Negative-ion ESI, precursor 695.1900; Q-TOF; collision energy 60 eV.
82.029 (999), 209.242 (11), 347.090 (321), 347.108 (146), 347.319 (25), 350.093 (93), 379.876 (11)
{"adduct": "[2M-H]-", "neutral_mass": "348.0989", "formula": "C16H17ClN4O3", "fragments": "82.029 C4H4NO-", "smiles": "Cc1cc(CNC(=O)NC2CCN(c3cccc(Cl)c3)C2=O)no1"}
